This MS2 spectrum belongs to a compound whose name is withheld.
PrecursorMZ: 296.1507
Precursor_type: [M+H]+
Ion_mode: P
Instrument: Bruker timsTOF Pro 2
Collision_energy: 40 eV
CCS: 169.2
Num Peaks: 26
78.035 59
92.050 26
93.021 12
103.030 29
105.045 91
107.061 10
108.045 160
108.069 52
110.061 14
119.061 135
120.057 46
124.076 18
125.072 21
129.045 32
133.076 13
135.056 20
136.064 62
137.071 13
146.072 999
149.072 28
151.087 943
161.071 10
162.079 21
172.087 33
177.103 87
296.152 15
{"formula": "C16H17N5O", "smiles": "COc1ccnc(N2CCN(c3ncccc3C#N)CC2)c1"}
